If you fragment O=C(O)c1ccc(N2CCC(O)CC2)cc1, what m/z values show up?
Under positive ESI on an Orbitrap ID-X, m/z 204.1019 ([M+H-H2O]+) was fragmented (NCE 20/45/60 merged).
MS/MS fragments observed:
| m/z | intensidad | asignación |
| ---: | ---: | ---: |
| 55.0541 | 20 | C4H7+ |
| 65.0384 | 15 | C5H5+ |
| 85.0645 | 9 | C5H9O+ |
| 117.0573 | 9 | C8H7N+ |
| 148.0396 | 23 | C8H6NO2+ |
| 160.0756 | 15 | C10H10NO+ |
| 176.0712 | 13 | C10H10NO2+ |
| 204.1020 | 100 | C12H14NO2+ |
